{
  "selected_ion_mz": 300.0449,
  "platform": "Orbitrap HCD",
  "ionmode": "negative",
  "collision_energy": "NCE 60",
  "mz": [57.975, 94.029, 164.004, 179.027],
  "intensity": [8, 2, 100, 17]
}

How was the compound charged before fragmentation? [M-H]-
Formula: C14H11N3O3S
Structure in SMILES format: COc1ccc2nc(Nc3ncccc3C(=O)O)sc2c1
